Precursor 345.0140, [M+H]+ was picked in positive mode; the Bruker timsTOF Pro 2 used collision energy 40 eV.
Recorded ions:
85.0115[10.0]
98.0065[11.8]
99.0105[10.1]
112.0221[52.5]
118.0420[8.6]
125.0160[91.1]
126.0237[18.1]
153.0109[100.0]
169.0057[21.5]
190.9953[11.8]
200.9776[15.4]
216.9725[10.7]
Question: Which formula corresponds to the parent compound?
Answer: C13H13ClN2O3S2
Question: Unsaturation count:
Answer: 8
Question: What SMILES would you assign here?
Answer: O=S(=O)(NCCc1cscn1)c1cc(Cl)cc2c1OCC2
